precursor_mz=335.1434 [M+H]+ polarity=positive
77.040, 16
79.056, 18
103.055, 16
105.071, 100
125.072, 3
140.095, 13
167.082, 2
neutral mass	334.1351
formula	C17H22N2O3S
precursor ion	C17H23N2O3S+
diagnostic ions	77.040 = phenyl
smiles	Cc1ccc(CS(=O)CC(=O)Nc2cc(C(C)(C)C)no2)cc1
instrument	Bruker timsTOF Pro 2
collision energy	60 eV
ccs	177.8
